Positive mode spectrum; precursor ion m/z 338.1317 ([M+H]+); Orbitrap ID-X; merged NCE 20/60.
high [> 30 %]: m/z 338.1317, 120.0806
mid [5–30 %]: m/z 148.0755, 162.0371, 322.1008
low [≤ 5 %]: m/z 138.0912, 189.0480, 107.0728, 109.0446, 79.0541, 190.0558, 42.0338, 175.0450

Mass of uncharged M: 337.1249
Report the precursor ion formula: C19H20N3OS+
Annotated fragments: 322.1008 C18H16N3OS+, 190.0558 C10H10N2S+, 189.0480 C10H9N2S+, 162.0371 C9H8NS+, 148.0755 C9H10NO+, 120.0806 C8H10N+, 107.0728 C7H9N+, 79.0541 C6H7+
What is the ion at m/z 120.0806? C8H10N+
Which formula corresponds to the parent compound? C19H19N3OS
How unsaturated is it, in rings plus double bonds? 12
Key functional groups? amide; aniline nitrogen; benzene ring; pyridine; thiophene
Assigned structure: CN(C)c1cccc(C(=O)NCc2ccnc(-c3ccsc3)c2)c1
